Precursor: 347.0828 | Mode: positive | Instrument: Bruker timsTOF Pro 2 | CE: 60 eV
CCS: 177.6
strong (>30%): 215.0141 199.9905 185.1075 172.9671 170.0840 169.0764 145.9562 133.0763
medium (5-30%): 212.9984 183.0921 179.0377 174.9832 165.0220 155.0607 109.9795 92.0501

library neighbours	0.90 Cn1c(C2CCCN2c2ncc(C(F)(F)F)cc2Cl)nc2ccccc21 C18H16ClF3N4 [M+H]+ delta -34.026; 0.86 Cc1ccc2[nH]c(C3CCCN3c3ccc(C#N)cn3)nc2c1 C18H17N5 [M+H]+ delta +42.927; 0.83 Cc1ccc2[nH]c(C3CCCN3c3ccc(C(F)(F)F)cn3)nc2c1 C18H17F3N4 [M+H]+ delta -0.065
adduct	[M+H]+
neutral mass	346.0752
formula	C17H16Cl2N4
precursor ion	C17H17Cl2N4+
fragments	215.0141 C9H9Cl2N2+, 170.0840 C11H10N2+, 145.9562 C5H2Cl2N+
smiles	c12ccccc1n(C)c(C1CCCN1c1ncc(Cl)cc1Cl)n2
